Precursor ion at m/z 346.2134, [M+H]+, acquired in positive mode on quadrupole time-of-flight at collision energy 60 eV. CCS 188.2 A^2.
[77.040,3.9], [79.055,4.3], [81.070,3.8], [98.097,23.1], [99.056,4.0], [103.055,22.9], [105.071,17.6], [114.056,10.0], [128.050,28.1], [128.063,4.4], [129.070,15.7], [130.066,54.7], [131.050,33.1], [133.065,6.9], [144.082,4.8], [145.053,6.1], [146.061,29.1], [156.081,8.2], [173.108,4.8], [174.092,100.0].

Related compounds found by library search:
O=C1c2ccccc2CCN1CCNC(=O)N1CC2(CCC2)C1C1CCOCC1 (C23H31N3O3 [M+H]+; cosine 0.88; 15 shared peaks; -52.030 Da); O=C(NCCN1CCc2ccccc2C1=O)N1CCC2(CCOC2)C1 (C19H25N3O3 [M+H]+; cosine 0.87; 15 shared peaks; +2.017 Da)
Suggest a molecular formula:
C19H27N3O3
Can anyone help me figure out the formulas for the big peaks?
174.092 C11H12NO+, 131.050 C9H7O+, 130.066 C9H8N+
Which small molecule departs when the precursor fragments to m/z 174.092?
C8H16N2O2
Groups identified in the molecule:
lactam; methoxy; urea; benzene ring; piperidine
Tentative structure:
C1CN(CCNC(=O)N2CCC(OC)CC2C)C(=O)c2ccccc21
